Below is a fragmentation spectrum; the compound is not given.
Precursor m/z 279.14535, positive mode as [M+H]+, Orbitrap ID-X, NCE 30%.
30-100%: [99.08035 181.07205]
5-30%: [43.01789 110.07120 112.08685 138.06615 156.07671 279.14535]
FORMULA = C13H18N4O3
GROUPS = ketone; imidazole; pyrimidine
NAME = pentoxifylline
SMILES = CC(=O)CCCCn1c(=O)c2c(ncn2C)n(C)c1=O
